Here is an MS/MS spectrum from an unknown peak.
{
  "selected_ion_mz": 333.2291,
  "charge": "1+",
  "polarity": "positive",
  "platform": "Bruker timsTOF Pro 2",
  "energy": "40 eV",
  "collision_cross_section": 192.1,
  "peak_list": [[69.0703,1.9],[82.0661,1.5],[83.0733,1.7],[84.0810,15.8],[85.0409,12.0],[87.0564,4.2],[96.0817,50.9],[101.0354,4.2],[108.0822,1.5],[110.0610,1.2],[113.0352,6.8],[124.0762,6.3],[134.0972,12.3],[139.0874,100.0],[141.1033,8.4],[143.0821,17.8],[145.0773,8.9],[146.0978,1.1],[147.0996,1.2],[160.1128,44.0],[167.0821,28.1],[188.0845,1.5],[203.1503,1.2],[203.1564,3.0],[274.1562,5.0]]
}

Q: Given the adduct [M+H]+, what is the neutral mass? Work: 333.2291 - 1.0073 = 332.2218 Da.
16 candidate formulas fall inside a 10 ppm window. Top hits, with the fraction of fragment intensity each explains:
C15H29FN4O3 -1.6 ppm, 70%
C18H28N4O2 +1.8 ppm, 100%
C16H33N2O3P -3.2 ppm, 70%
C11H25FN10O +6.4 ppm, 75%
In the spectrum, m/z 101.0354 is attributed to C3H5N2O2+ from C18H28N4O2, which C11H25FN10O cannot reproduce.
Fragment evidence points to C18H28N4O2; deviation +1.8 ppm, 7 rings plus double bonds.
Diagnostic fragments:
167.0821 C8H11N2O2+, loss of C10H18N2
160.1128 C11H14N+, loss of C7H15N3O2
143.0821 C6H11N2O2+, loss of C12H18N2
139.0874 C7H11N2O+, loss of C11H18N2O
96.0817 C6H10N+, loss of C12H19N3O2
The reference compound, CCCNC(=O)NC(=O)CN1CCC(Nc2ccc(C)cc2)CC1, has the formula C18H28N4O2.
